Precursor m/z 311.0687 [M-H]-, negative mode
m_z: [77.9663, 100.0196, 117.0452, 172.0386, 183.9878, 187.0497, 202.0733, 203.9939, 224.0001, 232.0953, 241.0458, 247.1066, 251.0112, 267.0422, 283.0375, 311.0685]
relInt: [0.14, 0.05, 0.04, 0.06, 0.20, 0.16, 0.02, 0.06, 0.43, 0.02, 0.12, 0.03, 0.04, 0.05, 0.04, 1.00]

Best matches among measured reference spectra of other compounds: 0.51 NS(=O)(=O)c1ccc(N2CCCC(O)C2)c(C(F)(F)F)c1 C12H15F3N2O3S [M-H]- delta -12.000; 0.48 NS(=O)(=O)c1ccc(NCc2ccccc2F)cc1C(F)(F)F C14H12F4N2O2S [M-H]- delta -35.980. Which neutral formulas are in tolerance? C11H15F3N2O3S (+1.4 ppm), C6H16ClF3N6OS (+4.1 ppm), C12H8F4N6 (+4.2 ppm), C15H13N4O2P (-5.2 ppm), C11H13ClN6O3 (+7.1 ppm); 71 CHNOPSFCl formulas within 10 ppm. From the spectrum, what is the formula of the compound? C11H15F3N2O3S. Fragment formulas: 224.0001 C7H5F3NO2S-, 183.9878 C7H3FNO2S-, 77.9663 NO2S-. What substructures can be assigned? alcohol; aniline nitrogen; sulfonamide; benzene ring; trifluoromethyl. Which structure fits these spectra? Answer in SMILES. OCCN(CC)c1ccc(S(N)(=O)=O)c(C(F)(F)F)c1. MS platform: Bruker timsTOF Pro 2. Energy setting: stepped 20/40/60 eV. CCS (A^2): 168.6.
